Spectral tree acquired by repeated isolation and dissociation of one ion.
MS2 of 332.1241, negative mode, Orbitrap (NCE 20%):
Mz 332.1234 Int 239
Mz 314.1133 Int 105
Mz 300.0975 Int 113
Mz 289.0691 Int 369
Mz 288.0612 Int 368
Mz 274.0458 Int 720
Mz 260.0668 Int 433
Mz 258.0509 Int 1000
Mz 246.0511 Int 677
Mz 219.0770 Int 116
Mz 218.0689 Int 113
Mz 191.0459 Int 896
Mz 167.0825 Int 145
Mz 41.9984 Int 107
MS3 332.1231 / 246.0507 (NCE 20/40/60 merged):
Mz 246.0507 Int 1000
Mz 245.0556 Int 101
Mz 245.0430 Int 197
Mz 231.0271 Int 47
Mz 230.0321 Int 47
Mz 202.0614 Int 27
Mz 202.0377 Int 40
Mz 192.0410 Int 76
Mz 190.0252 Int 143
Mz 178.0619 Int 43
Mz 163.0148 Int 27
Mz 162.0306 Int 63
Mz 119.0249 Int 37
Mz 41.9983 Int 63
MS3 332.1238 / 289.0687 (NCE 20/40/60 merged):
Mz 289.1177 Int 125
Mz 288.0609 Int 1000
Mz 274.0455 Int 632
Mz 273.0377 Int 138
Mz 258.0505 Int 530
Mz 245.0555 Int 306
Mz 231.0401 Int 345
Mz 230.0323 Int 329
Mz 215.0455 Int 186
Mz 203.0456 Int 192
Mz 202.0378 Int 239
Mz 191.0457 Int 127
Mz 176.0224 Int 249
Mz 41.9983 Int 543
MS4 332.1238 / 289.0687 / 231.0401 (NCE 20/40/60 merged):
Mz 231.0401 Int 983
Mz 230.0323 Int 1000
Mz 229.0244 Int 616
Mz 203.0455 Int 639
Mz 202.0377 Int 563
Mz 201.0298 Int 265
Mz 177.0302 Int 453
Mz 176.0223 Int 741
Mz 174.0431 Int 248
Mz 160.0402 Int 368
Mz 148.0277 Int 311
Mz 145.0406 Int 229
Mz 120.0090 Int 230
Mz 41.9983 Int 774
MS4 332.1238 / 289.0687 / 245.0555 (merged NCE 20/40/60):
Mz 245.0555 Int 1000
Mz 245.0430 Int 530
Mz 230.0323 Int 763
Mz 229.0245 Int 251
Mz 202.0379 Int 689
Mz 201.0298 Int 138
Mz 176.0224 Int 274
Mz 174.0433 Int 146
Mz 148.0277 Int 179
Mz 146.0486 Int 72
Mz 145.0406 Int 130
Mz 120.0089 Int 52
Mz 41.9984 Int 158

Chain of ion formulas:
C16H18N3O5-, minus C5H10O gives C11H8N3O4-
C16H18N3O5-, minus C3H7 gives C13H11N3O5-, minus C2H4NO gives C11H7N2O4-
C16H18N3O5-, minus C3H7 gives C13H11N3O5-, minus CH2NO gives C12H9N2O4-
Question: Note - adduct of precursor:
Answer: [M-H]-
Question: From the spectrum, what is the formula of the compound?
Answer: C16H19N3O5
Question: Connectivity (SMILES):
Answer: COC1=Cc2c(nc3n(c2=O)C(C)C(=O)NC3(O)C(C)C)OC=C1
